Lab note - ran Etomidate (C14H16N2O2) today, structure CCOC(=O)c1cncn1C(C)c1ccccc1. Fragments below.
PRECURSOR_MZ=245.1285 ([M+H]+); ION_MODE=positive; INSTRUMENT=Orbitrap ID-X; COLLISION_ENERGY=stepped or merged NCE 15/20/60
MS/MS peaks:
141.066 100
113.034 74
105.070 29
103.054 3
95.024 16
79.054 4
